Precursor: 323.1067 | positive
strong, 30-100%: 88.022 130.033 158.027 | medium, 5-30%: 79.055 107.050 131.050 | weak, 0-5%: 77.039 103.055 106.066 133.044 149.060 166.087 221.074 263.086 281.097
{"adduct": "[M+H]+", "formula": "C15H18N2O4S", "precursor_ion": "C15H19N2O4S+", "smiles": "CC(=O)N1CSCC1C(=O)NC(CC(=O)O)c1ccccc1", "instrument": "Bruker timsTOF Pro 2", "collision_energy": "stepped 20/40/60 eV", "ccs": "172.6"}
